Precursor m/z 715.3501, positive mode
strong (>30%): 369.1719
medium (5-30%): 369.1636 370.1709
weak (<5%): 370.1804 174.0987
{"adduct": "[2M+Na]+", "neutral_mass": "346.1805", "formula": "C18H23FN4O2", "instrument": "Bruker timsTOF Pro 2", "collision_energy": "60 eV", "ccs": "260.0"}
